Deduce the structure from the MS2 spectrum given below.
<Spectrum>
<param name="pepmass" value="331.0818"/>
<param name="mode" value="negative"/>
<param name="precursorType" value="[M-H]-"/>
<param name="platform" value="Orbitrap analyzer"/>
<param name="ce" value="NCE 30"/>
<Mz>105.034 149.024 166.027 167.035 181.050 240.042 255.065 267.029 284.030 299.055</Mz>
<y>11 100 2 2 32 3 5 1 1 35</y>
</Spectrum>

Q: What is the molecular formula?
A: C17H16O7
Q: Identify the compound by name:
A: Sulochrin
Q: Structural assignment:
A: COC(=O)c1cc(O)cc(OC)c1C(=O)c1c(O)cc(C)cc1O
Q: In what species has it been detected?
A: Aspergillus terreus, Penicillium glabrum, Penicillium implicatum, among others
